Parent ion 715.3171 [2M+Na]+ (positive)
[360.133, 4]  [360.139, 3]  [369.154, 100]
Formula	C17H22N4O4
Precursor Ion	C34H44N8NaO8+
Instrument	Bruker timsTOF Pro 2
Collision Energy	40 eV
Ccs	279.4
